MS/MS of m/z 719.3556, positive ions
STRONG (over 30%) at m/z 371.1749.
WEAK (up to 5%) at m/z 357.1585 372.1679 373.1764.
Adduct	[2M+Na]+
Neutral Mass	348.1849
Formula	C19H25FN2O3
Instrument	Bruker timsTOF Pro 2
Collision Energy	stepped 20/40/60 eV
Ccs	248.8
